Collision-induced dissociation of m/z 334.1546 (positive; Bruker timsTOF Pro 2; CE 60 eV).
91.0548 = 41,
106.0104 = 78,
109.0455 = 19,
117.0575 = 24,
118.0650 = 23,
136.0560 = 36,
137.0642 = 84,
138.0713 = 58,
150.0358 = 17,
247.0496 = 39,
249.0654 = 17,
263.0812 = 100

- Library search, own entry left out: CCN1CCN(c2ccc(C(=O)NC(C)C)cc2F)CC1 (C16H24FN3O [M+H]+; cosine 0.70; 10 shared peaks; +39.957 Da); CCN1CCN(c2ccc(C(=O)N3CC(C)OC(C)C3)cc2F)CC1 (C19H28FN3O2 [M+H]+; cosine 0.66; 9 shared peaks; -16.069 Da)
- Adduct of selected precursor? [M+H]+
- Which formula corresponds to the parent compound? C15H19F4N3O
- Parent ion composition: C15H20F4N3O+
- Contained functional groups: amide, tertiary amine, aniline nitrogen, benzene ring, piperazine, trifluoromethyl, aryl fluoride
- Enter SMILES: CCN1CCN(c2ccc(C(=O)NCC(F)(F)F)cc2F)CC1
